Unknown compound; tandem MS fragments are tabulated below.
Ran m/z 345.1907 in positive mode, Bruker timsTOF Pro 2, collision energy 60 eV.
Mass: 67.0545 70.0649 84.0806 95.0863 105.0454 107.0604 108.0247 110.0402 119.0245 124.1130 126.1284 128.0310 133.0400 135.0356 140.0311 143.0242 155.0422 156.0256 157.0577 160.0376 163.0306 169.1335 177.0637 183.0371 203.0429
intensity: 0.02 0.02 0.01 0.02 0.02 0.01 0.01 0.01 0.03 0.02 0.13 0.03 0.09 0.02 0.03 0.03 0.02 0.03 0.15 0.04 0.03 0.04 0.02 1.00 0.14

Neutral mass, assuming [M+H]+: 345.1907 - 1.0073 = 344.1834 Da.
Formula: C16H23F3N4O, +3.0 ppm, RDBE 6 (one of 43 candidates at 10 ppm).
The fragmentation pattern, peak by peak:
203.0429 C8H6F3N2O+, loss of C8H18N2
183.0371 C8H5F2N2O+, loss of C8H19FN2
169.1335 C9H17N2O+, loss of C7H7F3N2
160.0376 C7H5F3N+, loss of C9H19N3O
157.0577 C7H7F2N2+, loss of C9H17FN2O
133.0400 C7H5N2O+, loss of C9H19F3N2
126.1284 C8H16N+, loss of C8H8F3N3O
Proposed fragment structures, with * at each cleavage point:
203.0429 *C(=O)Nc1cnc(C(F)(F)F)c(C)c1
169.1335 *C(=O)NCC1CCCCN(C)C1
160.0376 *c1cnc(C(F)(F)F)c(C)c1
133.0400 *C(=O)Nc1cnc(*)c(C)c1
Record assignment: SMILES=Cc1cc(NC(=O)NCC2CCCCN(C)C2)cnc1C(F)(F)F; formula=C16H23F3N4O
